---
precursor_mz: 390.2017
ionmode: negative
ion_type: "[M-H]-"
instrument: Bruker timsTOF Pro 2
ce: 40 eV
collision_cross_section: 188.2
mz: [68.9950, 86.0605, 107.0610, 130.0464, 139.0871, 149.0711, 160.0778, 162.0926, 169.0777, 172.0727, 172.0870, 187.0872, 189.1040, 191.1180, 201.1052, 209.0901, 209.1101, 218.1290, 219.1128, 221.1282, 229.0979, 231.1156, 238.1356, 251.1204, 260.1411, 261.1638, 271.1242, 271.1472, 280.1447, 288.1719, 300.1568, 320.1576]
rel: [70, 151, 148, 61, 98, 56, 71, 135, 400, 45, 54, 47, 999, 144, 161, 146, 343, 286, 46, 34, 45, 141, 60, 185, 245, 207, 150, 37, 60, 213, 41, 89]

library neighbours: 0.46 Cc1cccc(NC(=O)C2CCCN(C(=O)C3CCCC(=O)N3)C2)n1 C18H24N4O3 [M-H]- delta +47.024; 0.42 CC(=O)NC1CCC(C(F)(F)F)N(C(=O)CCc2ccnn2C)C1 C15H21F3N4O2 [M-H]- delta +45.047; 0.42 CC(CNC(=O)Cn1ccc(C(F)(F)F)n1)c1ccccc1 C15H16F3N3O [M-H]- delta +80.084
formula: C18H28F3N3O3
fragments: 288.1719 C16H22N3O2-, 251.1204 C13H16FN2O2-, 218.1290 C12H16N3O-
smiles: CCCC(=O)N1CCCC(C(=O)N2CC(NC(C)=O)CCC2C(F)(F)F)C1
